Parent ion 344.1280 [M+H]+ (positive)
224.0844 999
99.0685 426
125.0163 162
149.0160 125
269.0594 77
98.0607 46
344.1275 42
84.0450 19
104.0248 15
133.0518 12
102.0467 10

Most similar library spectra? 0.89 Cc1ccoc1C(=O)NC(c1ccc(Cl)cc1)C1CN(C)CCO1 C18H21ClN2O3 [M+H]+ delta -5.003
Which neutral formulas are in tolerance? C17H18ClN5O (+2.1 ppm), C9H16F3N7O4 (-2.5 ppm), C11H19F6NO4 (-3.2 ppm), C14H22ClN5OS (-7.7 ppm), C11H25N3O5S2 (-8.3 ppm); 66 CHNOPSFCl formulas within 10 ppm
Best-fit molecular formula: C17H18ClN5O
Which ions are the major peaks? 224.0844 C12H15ClNO+, 149.0160 C9H6Cl+, 125.0163 C7H6Cl+
Which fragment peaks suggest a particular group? 125.0163 = chlorobenzyl
Compound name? 5-{[(4-chlorophenyl)(4-methylmorpholin-2-yl)methyl]amino}pyrazine-2-carbonitrile
Which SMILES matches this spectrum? CN1CCOC(C(Nc2cnc(C#N)cn2)c2ccc(Cl)cc2)C1
Which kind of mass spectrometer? Bruker timsTOF Pro 2
Which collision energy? stepped 20/40/60 eV
CCS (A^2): 196.2
